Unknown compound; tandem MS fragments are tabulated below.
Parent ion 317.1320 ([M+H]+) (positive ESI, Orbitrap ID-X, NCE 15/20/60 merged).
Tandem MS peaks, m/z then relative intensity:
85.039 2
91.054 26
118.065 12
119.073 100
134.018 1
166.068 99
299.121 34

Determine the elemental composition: C17H20N2O2S. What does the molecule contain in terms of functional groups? alcohol; urea; thioether; benzene ring. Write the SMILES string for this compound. CSc1ccc(C(O)CNC(=O)NCc2ccccc2)cc1.
